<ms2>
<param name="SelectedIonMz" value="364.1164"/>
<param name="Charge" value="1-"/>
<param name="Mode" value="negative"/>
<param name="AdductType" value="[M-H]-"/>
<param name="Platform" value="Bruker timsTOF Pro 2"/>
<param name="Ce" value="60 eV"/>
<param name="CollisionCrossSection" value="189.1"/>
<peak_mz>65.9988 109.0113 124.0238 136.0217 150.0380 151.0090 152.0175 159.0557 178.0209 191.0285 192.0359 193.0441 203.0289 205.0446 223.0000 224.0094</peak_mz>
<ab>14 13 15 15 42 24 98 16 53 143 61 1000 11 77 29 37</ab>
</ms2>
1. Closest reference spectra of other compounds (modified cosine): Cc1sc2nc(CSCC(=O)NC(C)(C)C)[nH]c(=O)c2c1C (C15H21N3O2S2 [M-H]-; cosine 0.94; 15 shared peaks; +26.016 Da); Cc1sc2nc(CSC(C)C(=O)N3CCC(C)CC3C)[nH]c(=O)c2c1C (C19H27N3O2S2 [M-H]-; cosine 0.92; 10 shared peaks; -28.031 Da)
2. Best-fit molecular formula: C17H23N3O2S2
3. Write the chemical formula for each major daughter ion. 224.0094 C9H8N2OS2-, 193.0441 C9H9N2OS-, 192.0359 C9H8N2OS-, 191.0285 C9H7N2OS-, 178.0209 C8H6N2OS-
4. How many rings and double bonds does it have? 8
5. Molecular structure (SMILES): Cc1sc2nc(CSCC(=O)NC3CCCCC3)[nH]c(=O)c2c1C
